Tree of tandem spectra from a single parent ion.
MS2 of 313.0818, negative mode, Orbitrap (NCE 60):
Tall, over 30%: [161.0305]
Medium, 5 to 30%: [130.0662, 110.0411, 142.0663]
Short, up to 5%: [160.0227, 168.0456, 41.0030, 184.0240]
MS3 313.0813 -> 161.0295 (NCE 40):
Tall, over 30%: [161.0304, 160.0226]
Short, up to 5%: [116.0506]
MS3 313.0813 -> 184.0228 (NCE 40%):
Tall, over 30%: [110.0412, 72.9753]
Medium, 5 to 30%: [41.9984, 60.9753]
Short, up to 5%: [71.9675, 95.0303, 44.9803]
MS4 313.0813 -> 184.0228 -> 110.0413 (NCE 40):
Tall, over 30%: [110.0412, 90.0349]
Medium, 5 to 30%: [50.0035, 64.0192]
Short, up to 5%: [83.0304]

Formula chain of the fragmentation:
C17H14FN2OS- -(C8H7FNO)-> C9H7NS-
C17H14FN2OS- -(C6H8FNO)-> C11H6NS-
- What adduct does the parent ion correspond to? [M-H]-
- Suggest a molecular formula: C17H15FN2OS
- Structure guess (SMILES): c1cc(NC(=O)CSc2c(C)[nH]c3ccccc23)ccc1F
